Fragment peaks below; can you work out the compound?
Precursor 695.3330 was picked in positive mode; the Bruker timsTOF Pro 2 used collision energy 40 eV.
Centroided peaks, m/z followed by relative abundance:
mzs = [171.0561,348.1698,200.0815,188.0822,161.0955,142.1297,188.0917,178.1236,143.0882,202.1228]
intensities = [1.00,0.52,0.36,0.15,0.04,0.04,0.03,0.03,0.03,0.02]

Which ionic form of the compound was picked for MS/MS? [2M+H]+
Formula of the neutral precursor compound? C21H21N3O2
Annotated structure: c1(-c2ccccc2)n[nH]cc1C(=O)NCC1CCOC1c1ccccc1
